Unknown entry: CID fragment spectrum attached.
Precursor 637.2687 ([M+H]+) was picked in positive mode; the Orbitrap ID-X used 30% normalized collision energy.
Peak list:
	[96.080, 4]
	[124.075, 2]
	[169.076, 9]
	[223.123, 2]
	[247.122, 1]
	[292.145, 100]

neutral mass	636.2607
precursor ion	C32H36F3N8OS+
fragments	292.145 C18H18N3O+; 96.080 C6H10N+
formula	C32H35F3N8OS
rdbe	18
class	Indoles and derivatives / N-alkylindoles
groups	tertiary amine; aniline nitrogen; nitrile; benzene ring; indole; piperidine; thiophene
smiles	CNc1nc(NC2CCN(Cc3ccc4c(cc(C#N)n4CC45CC(NC=O)(C4)C5)c3C)CC2)c2cc(CC(F)(F)F)sc2n1
